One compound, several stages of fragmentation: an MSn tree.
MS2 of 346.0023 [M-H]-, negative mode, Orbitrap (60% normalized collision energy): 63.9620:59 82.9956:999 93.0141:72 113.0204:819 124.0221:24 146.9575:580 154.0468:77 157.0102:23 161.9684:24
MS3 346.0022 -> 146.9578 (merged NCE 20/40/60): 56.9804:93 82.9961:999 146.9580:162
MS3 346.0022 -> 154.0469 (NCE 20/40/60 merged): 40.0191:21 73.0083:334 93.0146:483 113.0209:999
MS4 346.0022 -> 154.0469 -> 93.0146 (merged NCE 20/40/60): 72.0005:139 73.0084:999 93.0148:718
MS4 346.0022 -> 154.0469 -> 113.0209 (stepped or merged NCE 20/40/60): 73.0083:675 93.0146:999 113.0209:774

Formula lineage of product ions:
C13H10F2NO4S2- -(C9H7F2NO2)-> C4H3O2S2-
C13H10F2NO4S2- -(C5H4O4S2)-> C8H6F2N- -(C2H4FN)-> C6H2F-
C13H10F2NO4S2- -(C5H4O4S2)-> C8H6F2N- -(C2H3N)-> C6H3F2-
formula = C13H11F2NO4S2
smiles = CC(NS(=O)(=O)c1ccsc1C(=O)O)c1ccc(F)c(F)c1
